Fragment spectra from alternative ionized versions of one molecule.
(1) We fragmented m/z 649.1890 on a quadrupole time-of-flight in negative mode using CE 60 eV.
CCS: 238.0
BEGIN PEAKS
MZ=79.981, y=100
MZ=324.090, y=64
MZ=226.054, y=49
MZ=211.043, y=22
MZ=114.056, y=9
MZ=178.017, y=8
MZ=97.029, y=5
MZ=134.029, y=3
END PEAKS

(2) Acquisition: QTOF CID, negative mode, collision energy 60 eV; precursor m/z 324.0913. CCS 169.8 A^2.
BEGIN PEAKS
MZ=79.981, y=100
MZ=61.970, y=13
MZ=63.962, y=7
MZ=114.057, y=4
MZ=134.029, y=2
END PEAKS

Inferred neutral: 325.0981 from 649.1890 as [2M-H]-, 325.0986 from 324.0913 as [M-H]-
Candidate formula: C15H19NO5S
Which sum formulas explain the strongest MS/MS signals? from the [M-H]- precursor, 114.057 C5H8NO2-, 79.981 H2NO2S-, 63.962 O2S-, 61.970 NOS-
Propose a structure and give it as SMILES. c1c(CCS(=O)(=O)NC2CC(C(=O)O)C2)ccc2c1CCO2
